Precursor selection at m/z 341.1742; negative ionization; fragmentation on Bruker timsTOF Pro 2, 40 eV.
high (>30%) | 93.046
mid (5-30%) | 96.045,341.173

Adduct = [M-H]-
Candidate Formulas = C14H31FN2O2S2 (+1.1 ppm), C15H31ClO6 (+1.6 ppm), C17H22N6O2 (+3.1 ppm), C14H32ClN2O3P (-7.1 ppm), C19H31ClOS (+8.9 ppm); 44 CHNOPSFCl formulas within 10 ppm
Formula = C17H22N6O2
Smiles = Cc1cc(C(=O)NCC2CCC(=O)N(C)C2c2cnn(C)c2)cnn1
